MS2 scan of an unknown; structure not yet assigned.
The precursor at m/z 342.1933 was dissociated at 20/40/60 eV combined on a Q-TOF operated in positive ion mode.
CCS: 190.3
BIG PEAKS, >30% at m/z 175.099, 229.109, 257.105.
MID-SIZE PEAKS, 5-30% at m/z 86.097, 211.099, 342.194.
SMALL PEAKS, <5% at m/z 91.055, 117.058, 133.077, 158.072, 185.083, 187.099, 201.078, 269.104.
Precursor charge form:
[M+H]+
Formula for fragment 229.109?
C12H13N4O+
Give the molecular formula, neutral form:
C18H23N5O2
Report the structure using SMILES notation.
Cc1ccc(-c2nnc(NC(=O)C3CC(=O)N(CC(C)C)C3)[nH]2)cc1
